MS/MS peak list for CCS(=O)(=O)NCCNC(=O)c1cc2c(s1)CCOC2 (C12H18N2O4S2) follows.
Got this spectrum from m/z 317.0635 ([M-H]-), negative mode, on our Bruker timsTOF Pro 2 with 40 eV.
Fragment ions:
peak_mz <- c(63.962, 78.973, 79.981, 108.013, 109.012, 139.021, 139.026)
int <- c(3.2, 22.2, 59.7, 100.0, 86.5, 56.7, 7.9)
ion <- c("O2S-", "HNO2S-", "H2NO2S-", "C2H6NO2S-", "C6H5S-", "C7H7OS-", NA)
CCS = 175.5
